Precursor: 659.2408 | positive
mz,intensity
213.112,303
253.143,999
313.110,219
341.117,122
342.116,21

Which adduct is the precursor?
[2M+Na]+
Which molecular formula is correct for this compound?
C14H18N6OS
Molecular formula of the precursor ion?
C28H36N12NaO2S2+
Which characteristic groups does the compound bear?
amide, pyrrolidine
Assigned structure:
C1CCC(CN(C)C(=O)c2snnc2C)N1c1cccnn1
MS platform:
Bruker timsTOF Pro 2
Energy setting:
40 eV
CCS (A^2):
234.4
